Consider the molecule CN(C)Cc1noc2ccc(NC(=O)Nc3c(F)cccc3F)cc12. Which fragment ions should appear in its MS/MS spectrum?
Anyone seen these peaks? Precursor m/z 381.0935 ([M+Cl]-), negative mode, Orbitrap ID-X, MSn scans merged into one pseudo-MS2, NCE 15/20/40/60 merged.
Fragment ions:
88.019,301; 108.026,53; 118.030,35; 128.032,1000; 132.033,924; 190.098,54; 267.045,113; 268.053,157; 325.110,85; 345.117,584; 381.094,64
